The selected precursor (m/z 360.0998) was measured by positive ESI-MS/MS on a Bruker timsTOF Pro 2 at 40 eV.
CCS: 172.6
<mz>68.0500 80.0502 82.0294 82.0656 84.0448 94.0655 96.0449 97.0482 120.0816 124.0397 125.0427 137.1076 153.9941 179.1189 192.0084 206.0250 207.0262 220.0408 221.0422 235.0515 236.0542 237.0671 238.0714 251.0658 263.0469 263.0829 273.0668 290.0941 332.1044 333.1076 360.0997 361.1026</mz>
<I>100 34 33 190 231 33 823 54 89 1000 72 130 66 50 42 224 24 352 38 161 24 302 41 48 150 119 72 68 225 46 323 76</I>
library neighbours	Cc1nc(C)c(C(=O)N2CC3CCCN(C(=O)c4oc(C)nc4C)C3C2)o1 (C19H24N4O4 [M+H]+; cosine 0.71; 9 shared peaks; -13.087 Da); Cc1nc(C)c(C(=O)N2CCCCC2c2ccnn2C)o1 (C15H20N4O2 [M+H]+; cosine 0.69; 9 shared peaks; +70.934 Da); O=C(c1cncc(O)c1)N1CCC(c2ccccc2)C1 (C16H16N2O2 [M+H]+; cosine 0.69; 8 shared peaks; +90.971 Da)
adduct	[M+H]+
neutral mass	359.0915
formula	C15H16F3N3O2S
fragments	237.0671 C9H12F3N2S+, 220.0408 C9H9F3NS+, 124.0397 C6H6NO2+, 96.0449 C5H6NO+, 84.0448 C4H6NO+
groups	amide, piperidine, thiazole, trifluoromethyl
smiles	Cc1nc(C)c(C(=O)N2CCC(c3nc(C(F)(F)F)cs3)CC2)o1
